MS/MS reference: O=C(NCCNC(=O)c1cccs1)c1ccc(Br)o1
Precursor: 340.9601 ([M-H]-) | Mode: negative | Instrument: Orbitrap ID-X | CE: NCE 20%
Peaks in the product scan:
        mz   Relative        ion
    41.998        999       CNO-
    78.918        840        Br-
   340.959        650 C12H10BrN2O3S-
   195.022        649 C8H7N2O2S-
   256.956        210 C8H6BrN2O3-
